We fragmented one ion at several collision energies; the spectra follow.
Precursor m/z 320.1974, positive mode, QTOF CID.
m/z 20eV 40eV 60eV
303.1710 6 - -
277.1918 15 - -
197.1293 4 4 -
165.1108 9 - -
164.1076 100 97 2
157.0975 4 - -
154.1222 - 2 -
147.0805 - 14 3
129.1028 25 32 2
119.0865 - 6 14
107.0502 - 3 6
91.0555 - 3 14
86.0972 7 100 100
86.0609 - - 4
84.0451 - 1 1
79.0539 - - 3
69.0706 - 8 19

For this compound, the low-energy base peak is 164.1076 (C10H14NO+) and the high-energy base peak is 86.0972 (C5H12N+).
{"adduct": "[M+H]+", "formula": "C17H25N3O3", "smiles": "C(NC(N)=O)(C(=O)N1Cc2ccccc2OCC1C)C(C)CC", "name": "[3-methyl-1-(3-methyl-2,3,4,5-tetrahydro-1,4-benzoxazepin-4-yl)-1-oxopentan-2-yl]urea"}
